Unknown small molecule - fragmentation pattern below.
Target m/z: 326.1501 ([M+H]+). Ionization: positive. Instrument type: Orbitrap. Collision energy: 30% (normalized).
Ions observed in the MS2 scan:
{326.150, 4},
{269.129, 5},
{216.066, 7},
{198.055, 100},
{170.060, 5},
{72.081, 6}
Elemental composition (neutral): C18H19N3O3
Predicted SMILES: CC1CN(C(=O)c2cccc(Oc3ccccn3)c2)CC(=O)N1C
